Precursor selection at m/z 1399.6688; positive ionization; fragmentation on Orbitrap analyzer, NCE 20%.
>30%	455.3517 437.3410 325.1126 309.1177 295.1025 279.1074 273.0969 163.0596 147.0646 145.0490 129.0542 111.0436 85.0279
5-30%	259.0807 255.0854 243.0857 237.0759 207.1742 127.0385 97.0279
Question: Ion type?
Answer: [M+H]+
Question: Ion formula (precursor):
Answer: C65H107O32+
Question: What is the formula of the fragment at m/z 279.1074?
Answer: C11H19O8+
Question: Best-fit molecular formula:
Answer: C65H106O32
Question: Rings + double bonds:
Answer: 13
Question: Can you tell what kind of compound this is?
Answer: Lipids and lipid-like molecules > Prenol lipids
Question: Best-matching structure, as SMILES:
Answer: OCC1OC(OC2C(O)C(C)OC(OC3C(OC4CCC5(C)C(CCC6(C)C5CC=C5C7CC(C)(C)CCC7(C(=O)OC7OC(COC8OC(CO)C(O)C(O)C8O)C(O)C(O)C7O)CCC56C)C4(C)CO)OCC(O)C3O)C2O)C(O)C(O)C1OC1OC(CO)C(O)C(O)C1O
Question: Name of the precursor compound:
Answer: Macranthoidin B
